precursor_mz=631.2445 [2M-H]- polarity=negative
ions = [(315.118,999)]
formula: C17H20N2O2S
fragments: 315.118 C17H19N2O2S-
instrument: Bruker timsTOF Pro 2
collision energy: 20/40/60 eV combined
ccs: 270.3
